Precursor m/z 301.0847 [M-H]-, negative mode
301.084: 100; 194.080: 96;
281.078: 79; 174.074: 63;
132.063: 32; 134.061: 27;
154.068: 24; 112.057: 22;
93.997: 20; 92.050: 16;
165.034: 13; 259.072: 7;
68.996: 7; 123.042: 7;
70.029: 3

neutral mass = 302.0912
candidate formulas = C10H17F3N2O3S (+2.6 ppm), C15H23ClS2 (-3.3 ppm), C12H18ClF3O3 (+7.7 ppm); 52 CHNOPSFCl formulas within 10 ppm
formula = C10H17F3N2O3S
precursor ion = C10H16F3N2O3S-
smiles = CS(=O)(=O)NCCC(=O)N1CCCC(C(F)(F)F)C1
instrument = Bruker timsTOF Pro 2
collision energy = stepped 20/40/60 eV
ccs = 159.9
